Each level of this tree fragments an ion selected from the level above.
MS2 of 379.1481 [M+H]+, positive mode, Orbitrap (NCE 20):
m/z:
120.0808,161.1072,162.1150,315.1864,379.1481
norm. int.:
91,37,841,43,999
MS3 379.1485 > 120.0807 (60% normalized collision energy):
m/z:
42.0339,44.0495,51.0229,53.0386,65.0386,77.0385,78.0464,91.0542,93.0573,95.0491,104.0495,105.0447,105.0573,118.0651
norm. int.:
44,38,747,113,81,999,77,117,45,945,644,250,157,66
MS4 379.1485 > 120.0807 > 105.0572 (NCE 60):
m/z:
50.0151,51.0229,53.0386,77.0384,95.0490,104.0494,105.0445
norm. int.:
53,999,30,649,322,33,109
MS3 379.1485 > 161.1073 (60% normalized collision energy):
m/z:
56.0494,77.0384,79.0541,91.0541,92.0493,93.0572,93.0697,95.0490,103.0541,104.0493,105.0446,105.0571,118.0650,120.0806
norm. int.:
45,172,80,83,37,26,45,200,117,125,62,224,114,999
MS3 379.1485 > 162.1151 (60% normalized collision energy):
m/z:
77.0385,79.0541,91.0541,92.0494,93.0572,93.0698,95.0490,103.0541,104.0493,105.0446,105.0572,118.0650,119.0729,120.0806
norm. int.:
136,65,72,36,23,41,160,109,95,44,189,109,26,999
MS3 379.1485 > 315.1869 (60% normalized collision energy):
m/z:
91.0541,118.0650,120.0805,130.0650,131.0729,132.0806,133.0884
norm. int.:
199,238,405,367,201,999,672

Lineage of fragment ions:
C19H24FN2O3S+ -(C11H14FNO3S)-> C8H10N+ -(CH3)-> C7H7N+
C19H24FN2O3S+ -(C9H11FO3S)-> C10H13N2+
C19H24FN2O3S+ -(C9H10FO3S)-> C10H14N2+
Top-ranked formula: C19H23FN2O3S
Inferred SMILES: O=S(=O)(CCCOc1ccc(F)cc1)N1CCN(c2ccccc2)CC1
